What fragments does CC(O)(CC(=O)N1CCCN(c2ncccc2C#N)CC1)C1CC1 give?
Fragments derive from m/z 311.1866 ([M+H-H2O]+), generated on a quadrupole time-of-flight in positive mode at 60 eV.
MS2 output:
77.039,14 | 78.034,39 [C5H4N+] | 79.054,39 [C6H7+] | 81.070,29 [C6H9+]
92.050,9 [C6H6N+] | 103.029,49 [C6H3N2+] | 105.045,55 [C6H5N2+] | 119.061,25 [C7H7N2+]
120.057,21 [C6H6N3+] | 129.045,8 [C8H5N2+] | 131.061,8 [C8H7N2+] | 132.056,100 [C7H6N3+]
144.056,10 [C8H6N3+] | 146.072,84 [C8H8N3+] | 158.069,22 | 160.087,15 [C9H10N3+]
Collision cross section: 170.2
